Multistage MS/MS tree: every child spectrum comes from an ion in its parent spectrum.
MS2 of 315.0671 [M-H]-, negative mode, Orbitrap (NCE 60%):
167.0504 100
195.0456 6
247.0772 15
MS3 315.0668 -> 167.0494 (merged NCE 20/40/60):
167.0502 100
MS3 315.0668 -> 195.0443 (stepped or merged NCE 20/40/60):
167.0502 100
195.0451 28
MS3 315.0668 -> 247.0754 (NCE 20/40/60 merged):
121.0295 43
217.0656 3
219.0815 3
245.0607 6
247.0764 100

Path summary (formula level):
C20H11O4- -(C8H4O3)-> C12H7O-
C20H11O4- -(C7H4O2)-> C13H7O2-
Formula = C20H12O4
Smiles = O=C(Oc1ccccc1)c1cc2c(ccc3ccccc32)oc1=O
